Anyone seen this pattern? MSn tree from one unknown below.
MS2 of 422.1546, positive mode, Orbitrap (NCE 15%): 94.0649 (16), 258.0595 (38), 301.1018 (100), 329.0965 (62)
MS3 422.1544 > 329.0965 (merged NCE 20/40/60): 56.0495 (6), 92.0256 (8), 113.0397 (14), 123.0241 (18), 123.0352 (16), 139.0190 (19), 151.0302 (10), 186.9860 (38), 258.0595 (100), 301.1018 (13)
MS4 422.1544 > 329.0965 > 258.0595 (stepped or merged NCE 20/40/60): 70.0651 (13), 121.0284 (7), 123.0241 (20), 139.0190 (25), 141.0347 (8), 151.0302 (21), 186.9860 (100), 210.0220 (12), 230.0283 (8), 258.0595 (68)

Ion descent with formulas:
C20H25FN3O4S+ -(C6H7N)-> C14H18FN2O4S+ -(C3H5NO)-> C11H13FNO3S+
Question: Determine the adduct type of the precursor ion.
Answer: [M+H]+
Question: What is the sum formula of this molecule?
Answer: C20H24FN3O4S
Question: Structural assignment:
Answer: CCN(CC)S(=O)(=O)c1cc(C(=O)NC(C)C(=O)Nc2ccccc2)ccc1F
